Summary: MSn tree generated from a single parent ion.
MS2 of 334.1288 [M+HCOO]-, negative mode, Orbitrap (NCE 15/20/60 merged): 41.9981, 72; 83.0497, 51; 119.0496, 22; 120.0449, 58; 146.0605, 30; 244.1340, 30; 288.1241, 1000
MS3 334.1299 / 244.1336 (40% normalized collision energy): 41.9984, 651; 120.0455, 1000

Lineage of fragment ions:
C17H20NO6-, minus C2H2O4 gives C15H18NO2-
1. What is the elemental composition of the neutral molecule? C16H19NO4
2. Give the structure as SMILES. CCOC1CC2(C1)CC2NC(=O)c1cccc(C(=O)O)c1
